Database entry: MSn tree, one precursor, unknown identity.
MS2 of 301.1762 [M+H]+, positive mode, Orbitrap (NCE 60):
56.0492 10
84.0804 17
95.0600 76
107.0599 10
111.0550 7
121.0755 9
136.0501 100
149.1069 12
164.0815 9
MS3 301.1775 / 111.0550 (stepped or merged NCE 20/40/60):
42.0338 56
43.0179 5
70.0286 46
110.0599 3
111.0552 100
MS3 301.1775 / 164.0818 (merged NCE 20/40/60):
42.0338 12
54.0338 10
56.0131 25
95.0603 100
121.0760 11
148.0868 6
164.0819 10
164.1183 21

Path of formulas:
C15H21N6O+, minus C10H14N4 gives C5H7N2O+
C15H21N6O+, minus C7H11N3 gives C8H10N3O+
Formula	C15H20N6O
Smiles	Cc1nccc(NC(=O)N2CCC(c3cnn(C)c3)CC2)n1
